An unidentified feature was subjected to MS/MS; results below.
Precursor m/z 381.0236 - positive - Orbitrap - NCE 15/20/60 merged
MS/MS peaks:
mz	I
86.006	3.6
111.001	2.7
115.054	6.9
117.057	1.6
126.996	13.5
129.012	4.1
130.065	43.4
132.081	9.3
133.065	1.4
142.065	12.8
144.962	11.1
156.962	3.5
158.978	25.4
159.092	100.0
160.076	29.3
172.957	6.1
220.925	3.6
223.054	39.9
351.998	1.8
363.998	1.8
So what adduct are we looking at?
[M+H]+
What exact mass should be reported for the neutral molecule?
380.0168
Can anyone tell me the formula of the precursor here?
C15H14ClN4O2S2+
Give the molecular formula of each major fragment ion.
223.054 C10H11N2O2S+; 220.925 C5H2ClN2O2S2+; 159.092 C10H11N2+; 158.978 C5H4ClN2S+; 142.065 C10H8N+; 132.081 C9H10N+; 130.065 C9H8N+; 115.054 C9H7+
Which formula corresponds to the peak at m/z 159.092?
C10H11N2+
From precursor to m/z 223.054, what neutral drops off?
C5H3ClN2S
Any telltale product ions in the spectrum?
130.065 = indolylmethyl (quinolinium)
Neutral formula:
C15H13ClN4O2S2
Double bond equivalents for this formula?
11
What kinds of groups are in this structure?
primary amine; benzene ring; indole; imidazole; thiazole; aryl chloride
Proposed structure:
NCCc1cn(S(=O)(=O)c2c(Cl)nc3sccn23)c2ccccc12
